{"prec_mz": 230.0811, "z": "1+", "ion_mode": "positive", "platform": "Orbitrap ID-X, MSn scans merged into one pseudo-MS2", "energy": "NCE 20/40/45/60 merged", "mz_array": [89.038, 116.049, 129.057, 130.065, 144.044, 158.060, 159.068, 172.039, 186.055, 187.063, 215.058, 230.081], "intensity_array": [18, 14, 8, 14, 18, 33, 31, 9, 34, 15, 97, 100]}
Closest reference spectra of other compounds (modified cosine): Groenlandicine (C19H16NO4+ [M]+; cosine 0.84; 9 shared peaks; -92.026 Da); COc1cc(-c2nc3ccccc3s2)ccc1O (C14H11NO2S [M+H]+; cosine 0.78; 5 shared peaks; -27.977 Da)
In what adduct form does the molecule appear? [M+H]+
Monoisotopic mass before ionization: 229.0739
Predicted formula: C13H11NO3
How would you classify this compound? Quinolines and derivatives
Structural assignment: c1c(OC)ccc2c(OC)c3ccoc3nc12
Title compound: Evolitrine
Reported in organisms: Sarcomelicope argyrophylla, Drummondita calida, Boronia pinnata, Almeidea rubra, among others
